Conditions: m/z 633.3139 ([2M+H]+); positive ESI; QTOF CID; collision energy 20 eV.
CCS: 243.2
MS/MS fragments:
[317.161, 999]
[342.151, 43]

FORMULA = C16H20N4O3
SMILES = COc1ccc(CN2CCCN(c3nnc(C)o3)CC2=O)cc1
NAME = 1-[(4-methoxyphenyl)methyl]-4-(5-methyl-1,3,4-oxadiazol-2-yl)-1,4-diazepan-2-one
